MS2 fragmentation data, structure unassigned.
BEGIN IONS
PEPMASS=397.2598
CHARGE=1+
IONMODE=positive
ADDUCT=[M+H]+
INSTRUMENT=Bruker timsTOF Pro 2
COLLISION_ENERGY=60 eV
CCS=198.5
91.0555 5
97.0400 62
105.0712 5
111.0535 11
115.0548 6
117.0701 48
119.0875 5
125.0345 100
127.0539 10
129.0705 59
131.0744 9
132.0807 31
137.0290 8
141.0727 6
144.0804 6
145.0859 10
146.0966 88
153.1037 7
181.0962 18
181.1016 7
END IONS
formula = C23H32N4O2
smiles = CC(C)Cn1[nH]c(CC(=O)NCC2c3ccccc3CCN2CC2CC2)cc1=O
